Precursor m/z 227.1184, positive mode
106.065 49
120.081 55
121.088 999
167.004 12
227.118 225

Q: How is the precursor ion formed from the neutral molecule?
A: [M+H]+
Q: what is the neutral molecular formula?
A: C14H14N2O
Q: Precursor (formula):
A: C14H15N2O+
Q: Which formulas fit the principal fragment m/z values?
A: 121.088 C8H11N+, 120.081 C8H10N+, 106.065 C7H8N+
Q: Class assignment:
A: Organic oxygen compounds > Organooxygen compounds > Carbonyl compounds
Q: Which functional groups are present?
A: ketone, pyridine
Q: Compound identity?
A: metyrapone
Q: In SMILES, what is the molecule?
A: CC(C)(C(=O)c1cccnc1)c1cccnc1
Q: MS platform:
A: Orbitrap ID-X
Q: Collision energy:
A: NCE 30
